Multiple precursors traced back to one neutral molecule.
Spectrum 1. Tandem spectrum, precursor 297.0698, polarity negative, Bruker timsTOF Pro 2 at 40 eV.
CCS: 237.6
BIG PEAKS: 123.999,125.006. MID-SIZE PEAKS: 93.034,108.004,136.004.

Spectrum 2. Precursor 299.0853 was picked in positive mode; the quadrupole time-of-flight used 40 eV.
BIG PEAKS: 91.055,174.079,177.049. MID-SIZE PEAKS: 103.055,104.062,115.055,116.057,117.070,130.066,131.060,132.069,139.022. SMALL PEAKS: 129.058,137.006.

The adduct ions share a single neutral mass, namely 298.0771 from 297.0698 as [M-H]-; 298.0780 from 299.0853 as [M+H]+.
formula	C16H14N2O2S
fragments	from the [M+H]+ precursor, 177.049 C9H9N2S+, 174.079 C10H10N2O+, 139.022 C7H7OS+, 132.069 C8H8N2+, 91.055 C7H7+
smiles	Oc1ccccc1SCc1nnc(Cc2ccccc2)o1
